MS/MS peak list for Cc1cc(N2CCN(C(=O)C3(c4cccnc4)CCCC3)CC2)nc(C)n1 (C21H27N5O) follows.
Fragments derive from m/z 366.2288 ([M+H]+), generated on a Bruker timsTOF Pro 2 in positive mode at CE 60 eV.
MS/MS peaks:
65.0386:3[C5H5+] 92.0501:100[C6H6N+] 108.0689:18[C6H8N2+] 117.0584:20[C8H7N+] 118.0655:24[C8H8N+] 124.0875:3[C6H10N3+] 130.0655:11[C9H8N+] 131.0734:15[C9H9N+] 136.0872:9[C7H10N3+] 137.0955:19[C9H13O+] 144.0819:11[C10H10N+] 146.0972:54[C10H12N+] 150.1035:18[C8H12N3+] 164.1193:6[C9H14N3+] 191.1308:4[C10H15N4+] 193.1449:6[C10H17N4+]
CCS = 183.1
